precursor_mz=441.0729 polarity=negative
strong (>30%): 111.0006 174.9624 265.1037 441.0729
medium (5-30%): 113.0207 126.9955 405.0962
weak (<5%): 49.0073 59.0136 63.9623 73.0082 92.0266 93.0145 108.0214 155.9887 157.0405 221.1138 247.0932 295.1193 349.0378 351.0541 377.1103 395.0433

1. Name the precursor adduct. [M-H]-
2. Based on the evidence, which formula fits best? C21H21ClF2O4S
3. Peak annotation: 405.0962 C21H19F2O4S-, 174.9624 C6H4ClO2S-, 111.0006 C6H4Cl-
4. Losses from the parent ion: ClH (hydrogen chloride) to 405.0962
5. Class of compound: Lipids and lipid-like molecules > Fatty Acyls > Fatty acids and conjugates
6. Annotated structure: O=C(O)CCC1CCC(c2cc(F)ccc2F)(S(=O)(=O)c2ccc(Cl)cc2)CC1
7. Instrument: Orbitrap ID-X, MSn scans merged into one pseudo-MS2
8. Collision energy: stepped or merged NCE 20/30/40/60
